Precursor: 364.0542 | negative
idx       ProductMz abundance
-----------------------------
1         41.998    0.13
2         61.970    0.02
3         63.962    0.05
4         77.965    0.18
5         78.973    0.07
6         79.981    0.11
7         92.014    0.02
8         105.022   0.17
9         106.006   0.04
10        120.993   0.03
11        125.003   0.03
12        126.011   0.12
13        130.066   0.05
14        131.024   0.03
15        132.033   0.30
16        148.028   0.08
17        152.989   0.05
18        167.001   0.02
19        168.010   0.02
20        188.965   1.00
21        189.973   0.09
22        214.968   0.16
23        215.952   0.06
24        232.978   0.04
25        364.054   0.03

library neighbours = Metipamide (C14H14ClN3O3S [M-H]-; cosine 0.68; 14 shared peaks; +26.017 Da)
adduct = [M-H]-
formula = C16H16ClN3O3S
fragments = 215.952 C7H3ClNO3S-; 214.968 C7H4ClN2O2S-; 189.973 C6H5ClNO2S-; 126.011 C6H5ClN-; 79.981 H2NO2S-; 78.973 HNO2S-; 77.965 NO2S-; 41.998 CNO-
diagnostic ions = 41.998 = cyanate
smiles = CC1Cc2ccccc2N1NC(=O)c1ccc(Cl)c(S(N)(=O)=O)c1
name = Indapamide
instrument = Orbitrap ID-X
collision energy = 45% (normalized)
